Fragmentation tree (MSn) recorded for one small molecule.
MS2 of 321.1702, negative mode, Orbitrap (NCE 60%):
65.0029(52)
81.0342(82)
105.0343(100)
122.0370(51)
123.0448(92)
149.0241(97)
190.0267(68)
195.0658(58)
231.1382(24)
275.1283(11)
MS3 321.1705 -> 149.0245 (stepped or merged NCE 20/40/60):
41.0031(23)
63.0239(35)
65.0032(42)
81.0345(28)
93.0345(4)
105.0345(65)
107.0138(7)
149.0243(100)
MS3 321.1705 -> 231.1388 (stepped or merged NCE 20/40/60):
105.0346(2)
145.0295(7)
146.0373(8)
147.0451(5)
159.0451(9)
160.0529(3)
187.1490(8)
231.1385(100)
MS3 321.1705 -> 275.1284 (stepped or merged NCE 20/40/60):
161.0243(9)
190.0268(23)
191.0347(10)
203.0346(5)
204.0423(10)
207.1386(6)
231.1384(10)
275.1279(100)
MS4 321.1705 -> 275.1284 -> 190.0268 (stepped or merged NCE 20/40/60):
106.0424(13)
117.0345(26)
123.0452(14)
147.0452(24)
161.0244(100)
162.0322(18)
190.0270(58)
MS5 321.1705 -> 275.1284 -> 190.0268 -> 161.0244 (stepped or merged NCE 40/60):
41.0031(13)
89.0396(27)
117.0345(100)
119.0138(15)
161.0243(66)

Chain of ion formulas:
C18H25O5- -(C10H20O2)-> C8H5O3-
C18H25O5- -(C3H6O3)-> C15H19O2-
C18H25O5- -(C2H6O)-> C16H19O4- -(C6H13)-> C10H6O4- -(CHO)-> C9H5O3-
- What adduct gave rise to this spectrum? [M-H]-
- What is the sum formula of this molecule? C18H26O5
- Enter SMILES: CCCCCCCC(=O)c1c(O)cc(O)cc1CC(=O)OCC
- Identify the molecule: Cytosporone b
- Name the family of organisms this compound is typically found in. Diaporthaceae
